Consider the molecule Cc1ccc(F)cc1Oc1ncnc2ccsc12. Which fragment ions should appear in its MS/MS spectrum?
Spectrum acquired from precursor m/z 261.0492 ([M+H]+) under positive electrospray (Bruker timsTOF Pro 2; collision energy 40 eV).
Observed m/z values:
70.995=13,
83.029=7 (C5H4F+),
98.006=33,
109.045=28 (C7H6F+),
126.001=100,
136.056=14,
153.012=15 (C6H5N2OS+),
261.050=5 (C13H10FN2OS+)
